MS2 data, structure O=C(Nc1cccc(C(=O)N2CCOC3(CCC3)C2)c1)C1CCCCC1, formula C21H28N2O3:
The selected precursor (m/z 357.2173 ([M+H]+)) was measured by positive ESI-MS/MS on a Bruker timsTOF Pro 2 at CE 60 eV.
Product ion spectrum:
mass = 83.086 92.050 106.066 111.081 120.045 129.071 130.066 156.081 157.101 169.089 174.128 184.113 202.123 230.119
relative abundance = 100 32 5 12 20 4 2 2 4 2 4 3 9 42
ann = [C6H11+] [C6H6N+] [C7H8N+] [C7H11O+] [C7H6NO+] - [C9H8N+] [C11H10N+] - [C12H11N+] [C12H16N+] [C13H14N+] [C13H16NO+] [C14H16NO2+]
